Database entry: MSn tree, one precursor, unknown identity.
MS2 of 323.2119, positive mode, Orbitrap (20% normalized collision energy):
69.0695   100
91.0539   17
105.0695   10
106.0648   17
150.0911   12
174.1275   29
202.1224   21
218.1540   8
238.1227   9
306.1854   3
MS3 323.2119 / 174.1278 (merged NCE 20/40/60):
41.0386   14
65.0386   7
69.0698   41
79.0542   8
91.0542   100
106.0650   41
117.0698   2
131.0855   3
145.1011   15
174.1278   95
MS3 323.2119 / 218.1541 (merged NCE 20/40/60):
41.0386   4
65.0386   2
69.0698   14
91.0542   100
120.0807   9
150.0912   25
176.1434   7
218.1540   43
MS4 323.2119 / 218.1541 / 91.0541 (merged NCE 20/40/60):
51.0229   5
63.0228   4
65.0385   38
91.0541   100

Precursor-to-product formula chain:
C21H27N2O+, minus C9H11NO gives C12H16N+
C21H27N2O+, minus C7H7N gives C14H20NO+, minus C7H13NO gives C7H7+
- Adduct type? [M+H]+
- Top-ranked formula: C21H26N2O
- SMILES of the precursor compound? c1ccccc1C(N)CC(=O)N(Cc1ccccc1)C(C)C1CC1
